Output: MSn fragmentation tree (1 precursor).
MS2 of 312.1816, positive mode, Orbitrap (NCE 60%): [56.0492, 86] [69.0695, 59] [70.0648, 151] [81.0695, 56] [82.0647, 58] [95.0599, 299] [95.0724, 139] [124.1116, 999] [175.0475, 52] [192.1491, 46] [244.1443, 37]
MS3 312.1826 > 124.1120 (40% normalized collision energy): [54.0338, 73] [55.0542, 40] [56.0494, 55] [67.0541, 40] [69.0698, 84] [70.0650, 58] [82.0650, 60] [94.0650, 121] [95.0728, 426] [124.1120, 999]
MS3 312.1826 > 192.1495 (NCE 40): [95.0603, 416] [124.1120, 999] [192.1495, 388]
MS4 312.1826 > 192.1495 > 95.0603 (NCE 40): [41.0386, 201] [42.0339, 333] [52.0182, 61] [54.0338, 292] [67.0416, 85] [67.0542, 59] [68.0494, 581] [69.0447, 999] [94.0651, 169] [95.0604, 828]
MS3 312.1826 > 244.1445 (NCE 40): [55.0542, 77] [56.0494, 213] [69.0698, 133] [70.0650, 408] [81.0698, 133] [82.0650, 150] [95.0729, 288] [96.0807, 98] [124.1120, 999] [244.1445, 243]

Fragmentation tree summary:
C17H22N5O+ -(C9H8N4O)-> C8H14N+
C17H22N5O+ -(C6H4N2O)-> C11H18N3+ -(C6H11N)-> C5H7N2+
C17H22N5O+ -(C3H4N2)-> C14H18N3O+
1. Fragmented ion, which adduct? [M+H]+
2. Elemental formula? C17H21N5O
3. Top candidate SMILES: N#Cc1ccnc(OCC2CCN(CCn3cccn3)CC2)c1
